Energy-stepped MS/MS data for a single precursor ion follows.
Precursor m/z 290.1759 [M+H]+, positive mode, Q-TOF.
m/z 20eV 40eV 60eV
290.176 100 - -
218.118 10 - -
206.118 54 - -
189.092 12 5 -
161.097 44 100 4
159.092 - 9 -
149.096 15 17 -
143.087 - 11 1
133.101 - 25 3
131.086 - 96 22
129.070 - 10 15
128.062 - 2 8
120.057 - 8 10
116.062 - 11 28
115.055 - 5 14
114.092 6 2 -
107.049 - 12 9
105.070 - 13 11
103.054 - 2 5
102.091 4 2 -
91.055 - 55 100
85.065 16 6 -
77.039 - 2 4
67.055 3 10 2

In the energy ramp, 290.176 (C17H24NO3+) starts as the base peak and 91.055 (C7H7+) ends as it.
Fragment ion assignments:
206.118 C12H16NO2+, 189.092 C12H13O2+, 161.097 C11H13O+, 149.096 C10H13O+, 143.087 C11H11+, 133.101 C10H13+, 131.086 C10H11+, 129.070 C10H9+
Proposed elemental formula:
C17H23NO3
Annotation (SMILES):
O=C(COc1ccc2c(c1)CCCC2)NC1CCOCC1
